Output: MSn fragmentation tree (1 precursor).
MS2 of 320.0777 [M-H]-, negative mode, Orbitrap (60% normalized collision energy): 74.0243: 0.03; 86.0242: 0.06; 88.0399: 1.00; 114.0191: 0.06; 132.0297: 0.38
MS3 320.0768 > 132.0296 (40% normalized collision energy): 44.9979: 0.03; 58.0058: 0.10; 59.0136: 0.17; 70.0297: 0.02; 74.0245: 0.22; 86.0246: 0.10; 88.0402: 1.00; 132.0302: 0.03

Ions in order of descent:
C15H14NO7- -(C11H8O3)-> C4H6NO4-
Formula	C15H15NO7
Name	Calcein Blue
Smiles	Cc1cc(=O)oc2c(CN(CC(=O)O)CC(=O)O)c(O)ccc12
